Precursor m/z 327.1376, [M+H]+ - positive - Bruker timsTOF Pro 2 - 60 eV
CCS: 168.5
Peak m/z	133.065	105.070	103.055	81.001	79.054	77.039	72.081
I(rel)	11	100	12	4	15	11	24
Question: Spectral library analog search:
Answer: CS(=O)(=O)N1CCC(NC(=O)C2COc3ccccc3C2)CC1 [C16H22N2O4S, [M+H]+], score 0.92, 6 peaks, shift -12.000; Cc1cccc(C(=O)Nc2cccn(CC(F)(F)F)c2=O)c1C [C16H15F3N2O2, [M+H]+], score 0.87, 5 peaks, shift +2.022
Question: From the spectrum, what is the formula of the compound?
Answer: C15H22N2O4S
Question: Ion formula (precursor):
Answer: C15H23N2O4S+
Question: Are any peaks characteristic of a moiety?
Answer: 77.039 = phenyl
Question: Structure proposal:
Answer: Cc1ccc2c(c1)C(NC(=O)NCC(C)(C)S(C)(=O)=O)CO2
Question: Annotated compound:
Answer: 3-(2-methanesulfonyl-2-methylpropyl)-1-(5-methyl-2,3-dihydro-1-benzofuran-3-yl)urea
